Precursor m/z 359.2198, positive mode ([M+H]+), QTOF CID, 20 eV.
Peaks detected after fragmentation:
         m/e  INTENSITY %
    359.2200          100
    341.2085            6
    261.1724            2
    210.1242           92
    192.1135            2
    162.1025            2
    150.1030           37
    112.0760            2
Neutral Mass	358.2117
Precursor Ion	C18H27N6O2+
Fragments	341.2085 C18H25N6O+; 210.1242 C10H16N3O2+; 150.1030 C8H12N3+
Neutral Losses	H2O (water) to 341.2085
Formula	C18H26N6O2
Rdbe	9
Groups	alcohol; tertiary amine; piperidine
Smiles	Cc1noc(CC2(O)CCCN(Cc3nnc(C4CC4)n3C3CC3)C2)n1
